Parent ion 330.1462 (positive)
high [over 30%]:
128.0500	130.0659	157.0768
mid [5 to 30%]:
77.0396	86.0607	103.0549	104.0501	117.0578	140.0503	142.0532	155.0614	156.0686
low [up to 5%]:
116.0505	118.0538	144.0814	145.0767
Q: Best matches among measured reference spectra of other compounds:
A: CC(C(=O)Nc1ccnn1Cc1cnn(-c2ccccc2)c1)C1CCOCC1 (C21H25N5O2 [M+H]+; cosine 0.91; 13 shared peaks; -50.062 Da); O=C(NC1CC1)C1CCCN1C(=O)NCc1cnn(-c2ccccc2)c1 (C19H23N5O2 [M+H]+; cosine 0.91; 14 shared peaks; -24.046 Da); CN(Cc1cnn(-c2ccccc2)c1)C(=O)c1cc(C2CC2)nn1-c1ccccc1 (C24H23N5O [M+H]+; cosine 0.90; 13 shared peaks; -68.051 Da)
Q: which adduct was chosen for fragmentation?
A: [M+H]+
Q: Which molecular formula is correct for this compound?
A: C17H19N3O4
Q: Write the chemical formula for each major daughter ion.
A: 157.0768 C10H9N2+, 142.0532 C9H6N2+, 128.0500 C9H6N+, 86.0607 C4H8NO+, 77.0396 C6H5+
Q: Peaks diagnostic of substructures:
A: 77.0396 = phenyl
Q: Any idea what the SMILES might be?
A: O=C(O)C1COCCN1C(=O)CCc1cnn(-c2ccccc2)c1
Q: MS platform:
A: Bruker timsTOF Pro 2
Q: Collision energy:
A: 60 eV
